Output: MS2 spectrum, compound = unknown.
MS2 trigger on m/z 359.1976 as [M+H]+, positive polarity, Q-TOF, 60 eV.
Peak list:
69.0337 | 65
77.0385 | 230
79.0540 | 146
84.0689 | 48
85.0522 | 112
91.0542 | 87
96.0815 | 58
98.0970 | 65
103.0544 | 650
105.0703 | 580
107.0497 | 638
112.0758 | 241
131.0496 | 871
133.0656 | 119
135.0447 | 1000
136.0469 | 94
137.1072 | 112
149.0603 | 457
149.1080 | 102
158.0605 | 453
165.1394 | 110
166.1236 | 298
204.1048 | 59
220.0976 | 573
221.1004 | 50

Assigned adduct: [M+H]+. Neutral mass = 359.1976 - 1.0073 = 358.1903 Da.
10 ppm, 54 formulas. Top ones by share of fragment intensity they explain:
C13H26N8O2S +1.1 ppm, 92%
C20H26N2O4 +3.0 ppm, 97%
C14H27N6O3P +5.9 ppm, 93%
C13H23FN8O3 +7.3 ppm, 93%
Most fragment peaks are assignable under C20H26N2O4, so it is kept (+3.0 ppm, RDBE 9).
Key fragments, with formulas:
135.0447 C8H7O2+, loss of C12H20N2O2
131.0496 C9H7O+, loss of C11H20N2O3
107.0497 C7H7O+, loss of C13H20N2O3
105.0703 C8H9+, loss of C12H18N2O4
103.0544 C8H7+, loss of C12H20N2O4
Which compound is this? 4-[3-(4-cyclopropanecarbonyl-2,2-dimethylpiperazin-1-yl)-3-oxopropyl]benzoic acid, C20H26N2O4, SMILES CC1(C)CN(C(=O)C2CC2)CCN1C(=O)CCc1ccc(C(=O)O)cc1.
